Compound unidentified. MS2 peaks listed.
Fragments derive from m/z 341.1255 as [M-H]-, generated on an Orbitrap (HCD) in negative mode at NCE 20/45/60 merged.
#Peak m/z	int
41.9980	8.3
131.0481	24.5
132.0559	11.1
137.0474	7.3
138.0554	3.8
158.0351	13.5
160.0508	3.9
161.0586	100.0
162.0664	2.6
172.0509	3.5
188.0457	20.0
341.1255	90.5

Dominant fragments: 188.0457 C9H6N3O2-, 161.0586 C8H7N3O-, 158.0351 C8H4N3O-, 132.0559 C7H6N3-, 131.0481 C7H5N3-. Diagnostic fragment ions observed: 41.9980 = cyanate. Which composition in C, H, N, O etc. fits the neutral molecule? C17H18N4O4. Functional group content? amide, alcohol, benzene ring, pyridine, imidazole. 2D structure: Cc1cc(=O)c(OCC(=O)Nc2ccc3nc(CO)[nH]c3c2)cn1C.
